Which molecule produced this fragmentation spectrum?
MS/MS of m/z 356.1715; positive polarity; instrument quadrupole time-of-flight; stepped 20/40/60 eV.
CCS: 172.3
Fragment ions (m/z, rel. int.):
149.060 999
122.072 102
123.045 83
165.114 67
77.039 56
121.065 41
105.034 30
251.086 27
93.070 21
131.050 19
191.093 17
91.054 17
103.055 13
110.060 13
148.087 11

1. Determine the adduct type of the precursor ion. [M+H]+
2. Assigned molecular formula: C18H21N5O3
3. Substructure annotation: aniline nitrogen; urea; benzene ring; piperazine; pyrimidine
4. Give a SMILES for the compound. O=C(NCc1ccc2c(c1)OCCO2)N1CCN(c2ncccn2)CC1
